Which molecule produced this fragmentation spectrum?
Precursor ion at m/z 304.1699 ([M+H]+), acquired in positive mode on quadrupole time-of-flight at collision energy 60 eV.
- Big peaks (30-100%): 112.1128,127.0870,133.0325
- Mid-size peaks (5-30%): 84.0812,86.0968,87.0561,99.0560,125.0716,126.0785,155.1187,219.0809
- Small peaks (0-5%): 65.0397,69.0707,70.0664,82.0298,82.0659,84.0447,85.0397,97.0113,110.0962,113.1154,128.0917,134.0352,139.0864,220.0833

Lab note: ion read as [M+H]+, so M = 304.1699 - 1.0073 = 303.1626 Da.
Formula: C13H25N3O3S, +3.2 ppm, RDBE 3 (one of 19 candidates at 10 ppm).
Product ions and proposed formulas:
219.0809 C8H15N2O3S+, loss of piperidine (C5H11N)
155.1187 C8H15N2O+, loss of C5H11NO2S
133.0325 C5H9O2S+, loss of C8H17N3O
127.0870 C6H11N2O+, loss of C7H15NO2S
125.0716 C6H9N2O+, loss of C7H17NO2S
112.1128 C7H14N+, loss of C6H12N2O3S
99.0560 C4H7N2O+, loss of C9H19NO2S
87.0561 C3H7N2O+, loss of C10H19NO2S
86.0968 C5H12N+, loss of C8H14N2O3S
Q: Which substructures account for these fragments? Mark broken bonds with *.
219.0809 *CCNC(=O)NCC1CCS(=O)(=O)C1
155.1187 *C(=O)NCCN1CCCCC1
133.0325 *CC1CCS(=O)(=O)C1
112.1128 *CCN1CCCCC1
Formula C13H25N3O3S - structure O=C(NCCN1CCCCC1)NCC1CCS(=O)(=O)C1.
